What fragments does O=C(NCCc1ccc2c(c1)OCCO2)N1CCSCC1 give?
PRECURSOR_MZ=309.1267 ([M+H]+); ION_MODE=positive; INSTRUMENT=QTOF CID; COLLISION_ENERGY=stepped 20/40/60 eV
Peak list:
76.023 15 C2H6NS+
91.055 6 C7H7+
104.054 100 C4H10NS+
119.050 2 C8H7O+
130.033 7 C5H8NOS+
163.076 11 C10H11O2+
206.081 4 C11H12NO3+
309.127 6 C15H21N2O3S+
Ion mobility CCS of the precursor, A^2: 168.7
